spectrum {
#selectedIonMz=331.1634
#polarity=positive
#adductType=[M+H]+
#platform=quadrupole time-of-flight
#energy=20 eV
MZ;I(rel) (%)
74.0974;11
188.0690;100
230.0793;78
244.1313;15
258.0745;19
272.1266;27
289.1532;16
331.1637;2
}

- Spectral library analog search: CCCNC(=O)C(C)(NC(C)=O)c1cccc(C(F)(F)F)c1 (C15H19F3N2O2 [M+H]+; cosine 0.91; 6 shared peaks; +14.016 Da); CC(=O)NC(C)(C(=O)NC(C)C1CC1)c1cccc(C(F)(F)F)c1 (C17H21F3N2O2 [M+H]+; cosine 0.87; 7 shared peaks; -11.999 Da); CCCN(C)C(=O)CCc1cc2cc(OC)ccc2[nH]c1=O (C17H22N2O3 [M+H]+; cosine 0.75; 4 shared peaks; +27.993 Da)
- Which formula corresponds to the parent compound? C16H21F3N2O2
- Can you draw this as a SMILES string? CC(=O)NC(C)(C(=O)NCC(C)C)c1cccc(C(F)(F)F)c1
